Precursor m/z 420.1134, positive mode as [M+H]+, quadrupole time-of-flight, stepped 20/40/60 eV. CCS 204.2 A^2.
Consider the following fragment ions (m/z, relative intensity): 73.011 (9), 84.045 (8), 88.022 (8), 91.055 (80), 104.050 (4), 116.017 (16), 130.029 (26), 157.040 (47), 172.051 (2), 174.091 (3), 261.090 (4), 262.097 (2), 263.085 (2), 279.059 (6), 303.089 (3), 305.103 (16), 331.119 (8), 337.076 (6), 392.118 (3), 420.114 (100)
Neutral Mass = 419.1052
Formula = C21H17N5O3S
Smiles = O=C1NCCC1Sc1nnc(-c2nn(Cc3ccccc3)c(=O)c3ccccc23)o1
